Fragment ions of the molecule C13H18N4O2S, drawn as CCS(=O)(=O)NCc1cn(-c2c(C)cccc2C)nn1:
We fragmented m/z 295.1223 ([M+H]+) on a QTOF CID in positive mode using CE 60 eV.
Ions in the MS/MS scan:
high, >30%	115.0546, 142.0654, 143.0728, 156.0812
mid, 5-30%	77.0391, 89.0390, 91.0547, 103.0547, 116.0499, 117.0584, 128.0498, 128.0625, 129.0699, 130.0669, 141.0575, 154.0655, 157.0884, 158.0957
low, <5%	105.0702, 127.0545
CCS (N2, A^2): 166.8
